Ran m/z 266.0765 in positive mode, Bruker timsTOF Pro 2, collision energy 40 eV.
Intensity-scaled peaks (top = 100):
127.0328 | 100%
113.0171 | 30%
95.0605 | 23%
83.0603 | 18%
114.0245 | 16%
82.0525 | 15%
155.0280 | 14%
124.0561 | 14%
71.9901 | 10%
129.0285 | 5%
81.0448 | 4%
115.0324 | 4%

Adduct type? [M+H]+
Formula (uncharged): C12H12FN3OS
Best-matching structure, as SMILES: Cn1ccnc1SCC(=O)Nc1cccc(F)c1
